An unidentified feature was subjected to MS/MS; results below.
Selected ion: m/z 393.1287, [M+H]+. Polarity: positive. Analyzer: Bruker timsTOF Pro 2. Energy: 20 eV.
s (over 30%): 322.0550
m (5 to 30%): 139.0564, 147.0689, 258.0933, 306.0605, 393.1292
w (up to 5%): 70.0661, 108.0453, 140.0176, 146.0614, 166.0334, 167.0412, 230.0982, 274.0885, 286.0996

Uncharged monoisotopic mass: 392.1206
Identify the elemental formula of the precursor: C19H22FN2O4S+
What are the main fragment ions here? 322.0550 C15H13FNO4S+; 306.0605 C15H13FNO3S+; 258.0933 C15H13FNO2+
Calculated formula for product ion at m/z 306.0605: C15H13FNO3S+
How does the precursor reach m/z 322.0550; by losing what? C4H9N
Determine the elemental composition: C19H21FN2O4S
Ring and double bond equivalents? 10
Which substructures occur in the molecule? amide; sulfonamide; benzene ring; aryl fluoride
Which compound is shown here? N-{4-[cyclopropyl(methyl)sulfamoyl]phenyl}-2-(3-fluorophenoxy)propanamide
Best-matching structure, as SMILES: CC(Oc1cccc(F)c1)C(=O)Nc1ccc(S(=O)(=O)N(C)C2CC2)cc1
